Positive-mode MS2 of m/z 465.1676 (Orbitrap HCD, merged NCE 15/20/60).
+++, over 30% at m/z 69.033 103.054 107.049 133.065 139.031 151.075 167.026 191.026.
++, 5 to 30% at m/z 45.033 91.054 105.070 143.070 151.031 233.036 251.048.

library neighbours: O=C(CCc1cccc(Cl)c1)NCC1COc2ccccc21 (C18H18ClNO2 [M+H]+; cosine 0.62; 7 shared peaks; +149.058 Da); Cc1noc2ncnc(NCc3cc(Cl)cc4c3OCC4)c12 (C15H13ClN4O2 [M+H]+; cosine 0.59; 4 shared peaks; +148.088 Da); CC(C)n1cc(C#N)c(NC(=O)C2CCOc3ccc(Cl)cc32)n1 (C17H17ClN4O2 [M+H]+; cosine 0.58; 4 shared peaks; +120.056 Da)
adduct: [M+H]+
neutral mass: 464.1602
formula: C24H29ClO7
precursor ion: C24H30ClO7+
fragments: 167.026 C9H8ClO+, 151.075 C9H11O2+, 139.031 C8H8Cl+, 133.065 C9H9O+, 107.049 C7H7O+
class: Benzenoids > Benzene and substituted derivatives
smiles: OCC1OC(c2ccc(Cl)c(Cc3ccc(OCCOC4CC4)cc3)c2)C(O)C(O)C1O
name: Bexagliflozin
